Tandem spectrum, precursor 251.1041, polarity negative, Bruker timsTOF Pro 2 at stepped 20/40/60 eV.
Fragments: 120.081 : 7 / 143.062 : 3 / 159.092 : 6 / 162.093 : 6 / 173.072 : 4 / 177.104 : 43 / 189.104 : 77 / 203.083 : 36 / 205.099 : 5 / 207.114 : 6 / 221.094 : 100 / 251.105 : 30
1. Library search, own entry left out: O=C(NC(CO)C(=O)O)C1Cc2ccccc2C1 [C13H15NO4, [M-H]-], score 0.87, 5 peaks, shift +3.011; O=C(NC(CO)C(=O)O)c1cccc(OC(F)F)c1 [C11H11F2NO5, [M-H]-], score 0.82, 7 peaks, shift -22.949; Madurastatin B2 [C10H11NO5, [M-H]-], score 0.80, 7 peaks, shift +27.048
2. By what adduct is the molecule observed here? [M-H]-
3. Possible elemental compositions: C12H16N2O4 (+1.5 ppm), C10H21FN2S2 (-6.5 ppm), C10H13FN6O (-8.4 ppm), C11H19F2O2P (+9.1 ppm); 15 CHNOPSFCl formulas within 10 ppm
4. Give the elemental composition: C12H16N2O4
5. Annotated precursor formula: C12H15N2O4-
6. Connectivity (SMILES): CN(C)c1cccc(C(=O)NC(CO)C(=O)O)c1
